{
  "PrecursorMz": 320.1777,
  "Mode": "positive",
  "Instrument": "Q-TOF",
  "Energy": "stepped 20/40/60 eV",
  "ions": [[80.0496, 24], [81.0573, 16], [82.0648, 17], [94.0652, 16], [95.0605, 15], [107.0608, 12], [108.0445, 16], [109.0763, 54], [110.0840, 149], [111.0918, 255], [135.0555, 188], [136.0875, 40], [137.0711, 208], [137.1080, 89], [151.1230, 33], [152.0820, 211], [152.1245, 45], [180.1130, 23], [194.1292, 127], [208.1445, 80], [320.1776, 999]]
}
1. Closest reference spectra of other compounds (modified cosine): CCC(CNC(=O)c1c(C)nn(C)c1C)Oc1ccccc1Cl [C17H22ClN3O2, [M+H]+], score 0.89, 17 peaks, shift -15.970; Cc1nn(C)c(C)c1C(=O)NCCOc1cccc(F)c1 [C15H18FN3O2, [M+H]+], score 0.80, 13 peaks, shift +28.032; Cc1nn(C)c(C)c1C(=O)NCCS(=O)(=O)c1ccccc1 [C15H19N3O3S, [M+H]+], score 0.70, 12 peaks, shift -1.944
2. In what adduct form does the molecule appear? [M+H]+
3. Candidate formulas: C14H23F2N3O3 (-1.0 ppm), C17H22FN3O2 (+2.6 ppm), C10H19F2N9O (+7.4 ppm), C14H26FN3O2S (-8.0 ppm); 22 CHNOPSFCl formulas within 10 ppm
4. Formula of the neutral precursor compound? C17H22FN3O2
5. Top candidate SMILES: CCC(CNC(=O)c1c(C)nn(C)c1C)Oc1ccccc1F
